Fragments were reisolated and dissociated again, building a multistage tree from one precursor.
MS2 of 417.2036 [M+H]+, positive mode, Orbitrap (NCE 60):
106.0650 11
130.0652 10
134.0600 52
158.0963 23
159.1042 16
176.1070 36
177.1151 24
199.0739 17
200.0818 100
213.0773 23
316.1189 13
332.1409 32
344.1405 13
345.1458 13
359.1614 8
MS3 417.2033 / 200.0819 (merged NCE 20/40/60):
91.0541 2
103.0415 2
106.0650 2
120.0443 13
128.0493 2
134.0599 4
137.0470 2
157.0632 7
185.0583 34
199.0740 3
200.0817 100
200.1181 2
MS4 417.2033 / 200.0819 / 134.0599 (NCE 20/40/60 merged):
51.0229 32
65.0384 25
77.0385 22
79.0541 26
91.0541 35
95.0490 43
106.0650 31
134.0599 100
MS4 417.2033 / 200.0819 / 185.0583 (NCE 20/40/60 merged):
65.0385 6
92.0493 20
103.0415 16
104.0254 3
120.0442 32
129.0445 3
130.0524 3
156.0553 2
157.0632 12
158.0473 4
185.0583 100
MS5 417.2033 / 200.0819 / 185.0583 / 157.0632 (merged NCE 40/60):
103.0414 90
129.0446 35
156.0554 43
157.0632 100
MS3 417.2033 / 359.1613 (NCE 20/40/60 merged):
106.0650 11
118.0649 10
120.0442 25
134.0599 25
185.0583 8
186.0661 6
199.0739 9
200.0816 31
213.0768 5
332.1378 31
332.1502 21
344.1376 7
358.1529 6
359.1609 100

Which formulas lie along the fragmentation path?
C23H25N6O2+, minus C3H6O gives C20H19N6O+
Give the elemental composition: C23H24N6O2. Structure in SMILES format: CN1c2ccccc2C(=O)Nc2cnc(Nc3ccc(N4CCC(O)CC4)cc3)nc21. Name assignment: XMD16-5.
